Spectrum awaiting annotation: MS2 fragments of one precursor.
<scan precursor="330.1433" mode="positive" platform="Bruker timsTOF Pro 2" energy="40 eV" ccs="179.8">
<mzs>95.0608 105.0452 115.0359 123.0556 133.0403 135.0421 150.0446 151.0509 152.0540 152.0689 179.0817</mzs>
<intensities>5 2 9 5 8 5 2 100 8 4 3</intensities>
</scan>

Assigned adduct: [M+H]+. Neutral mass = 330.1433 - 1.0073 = 329.1360 Da.
48 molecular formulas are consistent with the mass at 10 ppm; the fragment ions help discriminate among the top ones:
C10H16FN9O3 0.0 ppm, 100%
C15H18F3N3O2 +2.8 ppm, 100%
C13H15N9O2 +3.5 ppm, 100%
C15H18F3N3O2 and C13H15N9O2 explain the fragments about equally well. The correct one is C15H18F3N3O2 (+2.8 ppm, RDBE 7).
Major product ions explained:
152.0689 C6H9F3N+, loss of C9H10N2O2
151.0509 C7H7N2O2+, loss of C8H12F3N
135.0421 C6H6F3+, loss of C9H13N3O2
123.0556 C6H7N2O+, loss of C9H12F3NO
115.0359 C6H5F2+, loss of C9H14FN3O2
95.0608 C5H7N2+, loss of C10H12F3NO2
Candidate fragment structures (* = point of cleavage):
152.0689 *N1CC2C(C1)C2C(F)(F)F
151.0509 *Oc1ncc(C)cc1NC(*)=O
135.0421 *CC1C(C*)C1C(F)(F)F
Note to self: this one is CCOc1ncc(C)cc1NC(=O)N1CC2C(C1)C2C(F)(F)F, C15H18F3N3O2.
Stereochemistry: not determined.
